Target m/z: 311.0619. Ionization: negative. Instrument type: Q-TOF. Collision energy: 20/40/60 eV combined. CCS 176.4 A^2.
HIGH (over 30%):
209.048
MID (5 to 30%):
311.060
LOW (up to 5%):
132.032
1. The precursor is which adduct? [M-H]-
2. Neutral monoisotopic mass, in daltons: 312.0699
3. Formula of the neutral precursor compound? C14H17ClN2O2S
4. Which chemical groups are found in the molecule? amide, lactam, thioether, benzene ring, aryl chloride
5. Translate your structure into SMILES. CSC(C)C(=O)Nc1cc(N2CCCC2=O)ccc1Cl
6. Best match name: N-[2-chloro-5-(2-oxopyrrolidin-1-yl)phenyl]-2-(methylsulfanyl)propanamide
